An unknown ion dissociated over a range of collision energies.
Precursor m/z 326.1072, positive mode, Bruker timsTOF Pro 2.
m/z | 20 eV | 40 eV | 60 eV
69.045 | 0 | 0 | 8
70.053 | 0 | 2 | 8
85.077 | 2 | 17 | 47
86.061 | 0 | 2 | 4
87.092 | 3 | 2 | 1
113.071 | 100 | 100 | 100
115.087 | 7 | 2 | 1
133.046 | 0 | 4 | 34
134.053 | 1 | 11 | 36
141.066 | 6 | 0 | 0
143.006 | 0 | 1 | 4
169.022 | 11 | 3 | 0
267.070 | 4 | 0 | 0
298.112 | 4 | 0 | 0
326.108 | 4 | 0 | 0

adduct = [M+H]+
fragments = 169.022 C9H7ClF+, 134.053 C9H7F+, 133.046 C9H6F+, 113.071 C5H9N2O+, 85.077 C4H9N2+
formula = C15H17ClFN3O2
smiles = CN1CCN(C(=O)NC2CC2c2ccc(Cl)c(F)c2)CC1=O
